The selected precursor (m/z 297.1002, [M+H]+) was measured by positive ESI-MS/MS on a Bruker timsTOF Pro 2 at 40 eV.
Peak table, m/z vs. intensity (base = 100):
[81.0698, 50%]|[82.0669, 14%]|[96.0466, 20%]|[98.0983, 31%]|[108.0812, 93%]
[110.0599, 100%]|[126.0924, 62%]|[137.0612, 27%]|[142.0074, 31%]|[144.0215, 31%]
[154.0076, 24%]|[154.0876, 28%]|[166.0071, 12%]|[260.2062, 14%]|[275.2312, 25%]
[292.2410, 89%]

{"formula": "C14H17ClN2O3", "groups": "amide; lactam; phenol; benzene ring; aryl chloride", "smiles": "CCC1CC(C(=O)Nc2cccc(Cl)c2O)CC(=O)N1"}
